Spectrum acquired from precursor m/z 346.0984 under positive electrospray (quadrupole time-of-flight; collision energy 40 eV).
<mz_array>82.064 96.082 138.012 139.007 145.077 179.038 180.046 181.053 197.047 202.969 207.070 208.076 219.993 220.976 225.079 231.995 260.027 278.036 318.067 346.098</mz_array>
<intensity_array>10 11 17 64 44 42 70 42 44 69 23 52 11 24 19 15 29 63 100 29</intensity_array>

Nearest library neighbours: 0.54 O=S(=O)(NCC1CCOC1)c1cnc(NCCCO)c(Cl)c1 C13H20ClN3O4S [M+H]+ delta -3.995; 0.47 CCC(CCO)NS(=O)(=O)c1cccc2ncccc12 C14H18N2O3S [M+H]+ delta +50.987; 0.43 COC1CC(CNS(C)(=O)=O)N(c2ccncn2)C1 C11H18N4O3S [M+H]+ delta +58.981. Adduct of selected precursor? [M+H]+. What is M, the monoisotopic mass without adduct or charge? 345.0914. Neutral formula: C14H20ClN3O3S. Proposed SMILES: O=S(=O)(c1cnc(NCCCO)c(Cl)c1)N1CCCC2CC21.
